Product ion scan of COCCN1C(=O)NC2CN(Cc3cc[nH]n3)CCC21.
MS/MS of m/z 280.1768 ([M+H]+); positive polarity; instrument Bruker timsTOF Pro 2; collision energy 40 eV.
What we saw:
168.114 = 100 = C8H14N3O+
81.045 = 97 = C4H5N2+
82.065 = 21 = C5H8N+
162.103 = 20 = C9H12N3+
125.071 = 19 = C6H9N2O+
200.140 = 14 = C9H18N3O2+
248.151 = 12 = C12H18N5O+
205.109 = 9 = C10H13N4O+
99.056 = 8 = C4H7N2O+
139.087 = 7 = C7H11N2O+
80.049 = 7 = C5H6N+
113.071 = 5 = C5H9N2O+
70.065 = 5 = C4H8N+
87.055 = 5 = C3H7N2O+
96.045 = 4 = C5H6NO+
145.077 = 4 = C9H9N2+
167.106 = 4
136.088 = 3 = C7H10N3+
95.061 = 3 = C5H7N2+
CCS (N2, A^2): 159.4
